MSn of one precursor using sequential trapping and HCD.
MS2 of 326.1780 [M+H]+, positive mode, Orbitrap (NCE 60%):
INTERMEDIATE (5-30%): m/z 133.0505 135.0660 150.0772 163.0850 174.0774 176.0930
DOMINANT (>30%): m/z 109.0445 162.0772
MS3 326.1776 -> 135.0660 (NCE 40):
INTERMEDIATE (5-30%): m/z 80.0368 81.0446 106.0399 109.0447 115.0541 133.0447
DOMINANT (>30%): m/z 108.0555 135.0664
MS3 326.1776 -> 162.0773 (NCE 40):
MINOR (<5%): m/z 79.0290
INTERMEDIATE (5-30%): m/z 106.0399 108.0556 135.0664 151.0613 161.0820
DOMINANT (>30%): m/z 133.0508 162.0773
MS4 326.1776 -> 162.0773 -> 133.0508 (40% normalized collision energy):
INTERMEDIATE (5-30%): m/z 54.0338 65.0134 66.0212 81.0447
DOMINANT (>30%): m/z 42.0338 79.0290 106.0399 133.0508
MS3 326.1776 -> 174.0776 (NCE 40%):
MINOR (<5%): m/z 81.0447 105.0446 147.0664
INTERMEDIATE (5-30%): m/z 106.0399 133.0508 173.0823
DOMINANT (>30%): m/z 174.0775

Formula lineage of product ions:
C18H21FN5+ -(C12H14FN)-> C6H7N4+
C18H21FN5+ -(C11H13F)-> C7H8N5+ -(CH3N)-> C6H5N4+
C18H21FN5+ -(C10H13F)-> C8H8N5+
Question: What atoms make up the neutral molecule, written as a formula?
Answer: C18H20FN5
Question: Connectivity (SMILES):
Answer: Cn1cnc2c(N3CCC(Cc4ccc(F)cc4)CC3)ncnc21
